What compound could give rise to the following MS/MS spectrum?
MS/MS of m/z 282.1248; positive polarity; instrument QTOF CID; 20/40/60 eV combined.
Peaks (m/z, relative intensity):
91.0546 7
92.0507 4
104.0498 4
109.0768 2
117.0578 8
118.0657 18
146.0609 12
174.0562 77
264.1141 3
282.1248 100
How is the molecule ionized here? [M+H]+. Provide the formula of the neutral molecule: C16H15N3O2. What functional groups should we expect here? amide, lactam, benzene ring, pyridine. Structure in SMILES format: O=C1CCc2cc(C(=O)NCc3cccnc3)ccc2N1.
